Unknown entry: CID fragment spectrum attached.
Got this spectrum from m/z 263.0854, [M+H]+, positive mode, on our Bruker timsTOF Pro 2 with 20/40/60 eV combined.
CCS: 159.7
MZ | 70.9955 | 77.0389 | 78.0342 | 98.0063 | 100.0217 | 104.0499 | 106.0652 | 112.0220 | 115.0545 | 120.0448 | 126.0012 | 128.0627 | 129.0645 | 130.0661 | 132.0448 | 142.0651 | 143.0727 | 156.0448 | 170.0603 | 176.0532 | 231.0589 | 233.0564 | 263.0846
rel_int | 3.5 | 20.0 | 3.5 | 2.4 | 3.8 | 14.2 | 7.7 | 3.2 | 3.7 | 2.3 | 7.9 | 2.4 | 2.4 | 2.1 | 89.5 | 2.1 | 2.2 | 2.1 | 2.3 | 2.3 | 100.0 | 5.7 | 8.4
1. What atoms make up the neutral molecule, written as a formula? C13H14N2O2S
2. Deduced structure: c1ccc(COC)c(NC(=O)c2scnc2C)c1
